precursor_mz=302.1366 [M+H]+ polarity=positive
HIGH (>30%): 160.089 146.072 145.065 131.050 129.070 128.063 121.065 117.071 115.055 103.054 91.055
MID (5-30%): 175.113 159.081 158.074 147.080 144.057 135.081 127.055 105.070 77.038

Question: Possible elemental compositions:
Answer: C11H24ClNO6 (+0.4 ppm), C15H18F3NO2 (+1.2 ppm), C18H17F2NO (+5.0 ppm); 33 CHNOPSFCl formulas within 10 ppm
Question: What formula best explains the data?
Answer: C15H18F3NO2
Question: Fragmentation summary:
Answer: 160.089 C11H12O+, 146.072 C10H10O+, 145.065 C10H9O+, 131.050 C9H7O+, 129.070 C10H9+, 121.065 C8H9O+, 103.054 C8H7+, 91.055 C7H7+
Question: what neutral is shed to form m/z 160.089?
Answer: C4H7F3NO
Question: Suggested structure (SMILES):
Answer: FC(F)(F)CC(=O)NCC1CCCc2cc(OC)ccc21
Question: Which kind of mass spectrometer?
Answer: Bruker timsTOF Pro 2
Question: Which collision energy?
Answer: 60 eV
Question: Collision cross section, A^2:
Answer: 162.3
